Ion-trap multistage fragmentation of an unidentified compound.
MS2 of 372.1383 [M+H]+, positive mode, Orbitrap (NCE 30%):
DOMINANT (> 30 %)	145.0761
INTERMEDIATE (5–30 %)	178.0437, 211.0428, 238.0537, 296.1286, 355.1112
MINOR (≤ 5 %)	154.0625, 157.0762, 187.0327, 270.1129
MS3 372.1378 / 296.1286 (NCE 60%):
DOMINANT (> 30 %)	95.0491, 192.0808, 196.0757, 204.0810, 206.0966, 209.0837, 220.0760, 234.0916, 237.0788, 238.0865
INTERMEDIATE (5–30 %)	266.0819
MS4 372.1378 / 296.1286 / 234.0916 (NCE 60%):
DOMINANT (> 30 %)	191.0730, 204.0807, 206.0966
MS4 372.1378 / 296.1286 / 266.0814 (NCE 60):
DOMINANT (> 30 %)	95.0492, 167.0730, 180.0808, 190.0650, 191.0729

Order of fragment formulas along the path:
C19H22N3O3S+, minus CH4N2S gives C18H18NO3+, minus C2H6O2 gives C16H12NO+
C19H22N3O3S+, minus CH4N2S gives C18H18NO3+, minus C2H6 gives C16H12NO3+
Based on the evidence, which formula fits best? C19H21N3O3S
Translate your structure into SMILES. COc1cc(C2CC(c3ccccc3)=NN2C(N)=S)cc(OC)c1OC
